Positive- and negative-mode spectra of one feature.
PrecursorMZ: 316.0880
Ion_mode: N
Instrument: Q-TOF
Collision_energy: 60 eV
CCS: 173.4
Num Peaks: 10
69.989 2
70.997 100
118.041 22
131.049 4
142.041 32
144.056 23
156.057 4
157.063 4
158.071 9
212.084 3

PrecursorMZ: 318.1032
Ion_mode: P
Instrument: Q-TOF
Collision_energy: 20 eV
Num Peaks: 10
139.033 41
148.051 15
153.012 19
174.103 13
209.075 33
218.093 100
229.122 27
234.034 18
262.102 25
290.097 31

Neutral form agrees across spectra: 317.0953 from 316.0880 as [M-H]-, 317.0959 from 318.1032 as [M+H]+.
- Formula: C14H15N5O2S
- Major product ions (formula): from the [M-H]- precursor, 156.057 C9H6N3-; 118.041 C6H4N3-
- Identify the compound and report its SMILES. c1cc2c(cn1)N(C(=O)c1snnc1C)CC(C)(C)C(=O)N2
